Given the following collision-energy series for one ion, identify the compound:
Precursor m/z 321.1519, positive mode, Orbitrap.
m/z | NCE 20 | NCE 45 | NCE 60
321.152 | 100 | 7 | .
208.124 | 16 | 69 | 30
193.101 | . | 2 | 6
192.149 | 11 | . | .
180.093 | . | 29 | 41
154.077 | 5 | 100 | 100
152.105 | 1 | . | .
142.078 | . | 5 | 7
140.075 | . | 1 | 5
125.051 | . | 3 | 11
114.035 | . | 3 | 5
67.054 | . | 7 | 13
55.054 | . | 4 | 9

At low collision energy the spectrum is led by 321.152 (C16H19F2N4O+); at high energy, 154.077 (C7H9FN3+) takes over.
Adduct: [M+H]+
Formula: C16H18F2N4O
Smiles: CCc1ncnc(N2CCC(COc3ccc(F)cn3)C2)c1F
